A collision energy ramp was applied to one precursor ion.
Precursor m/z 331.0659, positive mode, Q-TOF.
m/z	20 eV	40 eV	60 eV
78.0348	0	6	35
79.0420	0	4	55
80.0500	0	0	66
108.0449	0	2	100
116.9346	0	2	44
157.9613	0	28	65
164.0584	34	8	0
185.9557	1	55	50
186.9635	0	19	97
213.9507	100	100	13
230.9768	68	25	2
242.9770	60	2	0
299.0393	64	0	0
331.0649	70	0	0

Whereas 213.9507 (C7H5BrNO2+) is the most intense fragment under gentle conditions, 108.0449 (C6H6NO+) prevails under harsh ones.
Adduct: [M+H]+
Fragments: 299.0393 C12H16BrN2O2+; 242.9770 C8H8BrN2O2+; 230.9768 C7H8BrN2O2+; 213.9507 C7H5BrNO2+; 186.9635 C6H6BrNO+; 185.9557 C6H5BrNO+; 164.0584 C8H8N2O2+; 157.9613 C5H5BrN+
Formula: C13H19BrN2O3
Smiles: COC(CNC(=O)c1cc(=O)n(C)cc1Br)C(C)C
